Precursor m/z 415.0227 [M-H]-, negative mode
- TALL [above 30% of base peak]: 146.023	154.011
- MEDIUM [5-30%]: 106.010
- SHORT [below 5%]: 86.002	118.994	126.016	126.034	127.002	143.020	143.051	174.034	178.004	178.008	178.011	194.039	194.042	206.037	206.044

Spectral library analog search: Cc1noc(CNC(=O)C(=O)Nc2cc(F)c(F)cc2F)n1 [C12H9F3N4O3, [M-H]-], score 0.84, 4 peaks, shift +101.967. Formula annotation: C18H13Cl2F3N2O2. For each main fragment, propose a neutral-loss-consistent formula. 154.011 C7H2F2NO-; 146.023 C6H3F3N-; 126.016 C6H2F2N-; 106.010 C6HFN-. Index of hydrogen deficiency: 11. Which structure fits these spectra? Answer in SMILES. O=C(Nc1ccc(F)c(F)c1F)C1CCCN1C(=O)c1cc(Cl)ccc1Cl. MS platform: Bruker timsTOF Pro 2. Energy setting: 60 eV. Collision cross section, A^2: 183.7.
